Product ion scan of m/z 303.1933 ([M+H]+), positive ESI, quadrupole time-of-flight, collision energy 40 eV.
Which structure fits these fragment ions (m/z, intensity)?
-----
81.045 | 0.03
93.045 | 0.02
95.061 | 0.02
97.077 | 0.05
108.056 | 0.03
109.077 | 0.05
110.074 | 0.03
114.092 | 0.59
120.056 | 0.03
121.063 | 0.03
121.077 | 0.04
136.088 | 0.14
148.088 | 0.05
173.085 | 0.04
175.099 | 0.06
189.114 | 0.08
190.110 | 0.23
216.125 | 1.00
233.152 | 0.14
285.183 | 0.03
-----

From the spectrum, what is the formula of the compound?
C15H22N6O
Structural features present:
amide; aniline nitrogen; pyrazole
Report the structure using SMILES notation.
Cc1cc(C)n(-c2cncc(NCCNC(=O)C(C)C)n2)n1
